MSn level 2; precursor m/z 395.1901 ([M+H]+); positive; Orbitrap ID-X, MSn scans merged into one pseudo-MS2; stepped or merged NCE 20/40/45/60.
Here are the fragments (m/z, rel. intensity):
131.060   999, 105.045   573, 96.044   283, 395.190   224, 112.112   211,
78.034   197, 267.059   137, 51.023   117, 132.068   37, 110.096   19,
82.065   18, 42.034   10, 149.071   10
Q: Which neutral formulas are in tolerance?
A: C22H32ClO2P (-0.1 ppm), C22H26N4OS (+0.2 ppm), C13H26F4N4O5 (-2.8 ppm), C19H24F2N4O3 (+3.0 ppm), C17H26F4N4S (+3.5 ppm); 52 CHNOPSFCl formulas within 5 ppm
Q: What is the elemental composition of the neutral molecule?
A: C22H26N4OS
Q: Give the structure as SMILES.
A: CN1CCC(CNC(=O)c2ccccc2SCc2cn3ccccc3n2)CC1
